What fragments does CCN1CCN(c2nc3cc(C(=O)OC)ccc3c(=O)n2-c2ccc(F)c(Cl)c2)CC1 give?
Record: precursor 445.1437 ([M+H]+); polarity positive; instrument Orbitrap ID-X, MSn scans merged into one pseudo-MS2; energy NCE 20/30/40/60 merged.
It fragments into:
56.049 | 10; 72.080 | 4; 98.096 | 27; 117.057 | 3; 120.044 | 4; 144.044 | 3; 204.065 | 5; 314.049 | 2; 315.057 | 3; 331.028 | 14; 374.070 | 100; 400.085 | 4; 445.143 | 57
